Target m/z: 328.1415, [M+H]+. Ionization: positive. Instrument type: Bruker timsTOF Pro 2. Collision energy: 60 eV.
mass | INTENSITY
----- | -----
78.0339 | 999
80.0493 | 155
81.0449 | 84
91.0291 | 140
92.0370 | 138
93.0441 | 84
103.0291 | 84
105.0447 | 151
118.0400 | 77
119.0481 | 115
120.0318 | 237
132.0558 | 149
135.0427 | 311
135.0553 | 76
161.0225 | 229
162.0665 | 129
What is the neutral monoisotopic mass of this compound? 327.1331
What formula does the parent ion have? C16H18N5O3+
Which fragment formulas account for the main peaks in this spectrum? 105.0447 C6H5N2+; 80.0493 C5H6N+; 78.0339 C5H4N+
Fragment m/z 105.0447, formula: C6H5N2+
Loss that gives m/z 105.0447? C10H13N3O3
Which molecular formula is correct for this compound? C16H17N5O3
From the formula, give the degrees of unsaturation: 11
Detected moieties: methoxy, pyridine, imidazole
Predicted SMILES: COc1ncccc1-c1noc(C2OCCC2Cn2ccnc2)n1
